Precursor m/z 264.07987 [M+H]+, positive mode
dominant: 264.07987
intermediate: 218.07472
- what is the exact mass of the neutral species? 263.0728
- Identify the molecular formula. C12H13N3O2S
- What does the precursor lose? CH2O2 (formic acid (or H2O + CO)) to 218.07472
- Structure, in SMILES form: O=C(O)CNc1ncnc2sc3c(c12)CCCC3
- Instrument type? Orbitrap ID-X
- Energy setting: NCE 20
